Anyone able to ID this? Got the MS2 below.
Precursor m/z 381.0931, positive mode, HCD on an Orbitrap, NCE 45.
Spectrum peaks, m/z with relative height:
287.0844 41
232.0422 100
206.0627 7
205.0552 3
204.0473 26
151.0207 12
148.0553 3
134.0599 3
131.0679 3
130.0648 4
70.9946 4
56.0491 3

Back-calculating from [M+H]+, 381.0931 - 1.0073 yields a neutral mass of 380.0858 Da.
85 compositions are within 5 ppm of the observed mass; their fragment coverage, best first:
C18H13FN6OS +0.7 ppm, 99%
C11H21N6O3PS2 +1.1 ppm, 99%
C17H20N2O4S2 -1.6 ppm, 99%
C15H14F2N6O2S -2.3 ppm, 99%
Rather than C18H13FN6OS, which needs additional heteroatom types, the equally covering C17H20N2O4S2 is selected (-1.6 ppm, RDBE 9).
Fragments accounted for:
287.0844 C15H15N2O2S+, loss of C2H6O2S
232.0422 C12H10NO2S+, loss of C5H11NO2S
206.0627 C11H12NOS+, loss of C6H9NO3S
204.0473 C11H10NOS+, loss of C6H11NO3S
70.9946 C3H3S+, loss of C14H18N2O4S
Product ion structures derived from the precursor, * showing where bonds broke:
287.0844 *CCC(*)NC(=O)c1sc(-c2cccc(OC)c2)nc1C
232.0422 *C(=O)c1sc(-c2cccc(OC)c2)nc1C
206.0627 *c1sc(-c2cccc(OC)c2)nc1C
204.0473 *c1sc(-c2cccc(OC)c2)nc1C
Compound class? Carboxylic acids and derivatives / Amino acids, peptides, and analogues
Best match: COc1cccc(-c2nc(C)c(C(=O)NC(CCSC)C(=O)O)s2)c1 [C17H20N2O4S2]
